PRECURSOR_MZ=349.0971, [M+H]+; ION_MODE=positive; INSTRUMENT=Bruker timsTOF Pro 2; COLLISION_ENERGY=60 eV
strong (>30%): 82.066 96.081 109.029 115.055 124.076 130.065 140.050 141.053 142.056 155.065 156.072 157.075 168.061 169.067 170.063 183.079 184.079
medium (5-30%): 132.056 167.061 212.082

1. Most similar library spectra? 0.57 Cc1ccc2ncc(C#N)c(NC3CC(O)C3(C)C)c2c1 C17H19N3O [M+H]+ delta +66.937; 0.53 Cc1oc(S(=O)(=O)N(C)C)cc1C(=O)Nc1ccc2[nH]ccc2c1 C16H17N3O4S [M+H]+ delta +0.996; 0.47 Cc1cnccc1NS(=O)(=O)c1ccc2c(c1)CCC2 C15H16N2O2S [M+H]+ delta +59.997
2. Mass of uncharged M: 348.0892
3. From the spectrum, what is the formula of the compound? C15H16N4O4S
4. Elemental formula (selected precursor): C15H17N4O4S+
5. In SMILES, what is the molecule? Cc1oc(S(=O)(=O)N(C)C)cc1C(=O)Nc1ccc2c[nH]nc2c1
